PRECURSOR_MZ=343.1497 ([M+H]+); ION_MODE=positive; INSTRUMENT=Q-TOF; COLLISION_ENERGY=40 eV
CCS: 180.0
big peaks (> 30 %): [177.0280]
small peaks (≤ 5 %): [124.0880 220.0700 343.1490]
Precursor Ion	C14H18F3N6O+
Fragments	220.0700 C8H9F3N3O+, 177.0280 C6H4F3N2O+
Formula	C14H17F3N6O
Rdbe	8
Groups	amide, pyrazole, trifluoromethyl
Smiles	FC(F)(F)c1cc(C(=O)N2CCn3c(nnc3C(C)C)C2)nn1C
